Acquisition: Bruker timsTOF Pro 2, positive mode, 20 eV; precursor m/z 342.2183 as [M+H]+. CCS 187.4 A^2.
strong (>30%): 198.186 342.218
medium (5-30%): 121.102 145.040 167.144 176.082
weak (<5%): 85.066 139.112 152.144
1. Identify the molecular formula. C20H27N3O2
2. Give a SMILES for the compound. CN(C(=O)c1c[nH]c2cccnc12)C1CC(OCC)C12CCCCC2
3. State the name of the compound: N-{3-ethoxyspiro[3.5]nonan-1-yl}-N-methyl-1H-pyrrolo[3,2-b]pyridine-3-carboxamide
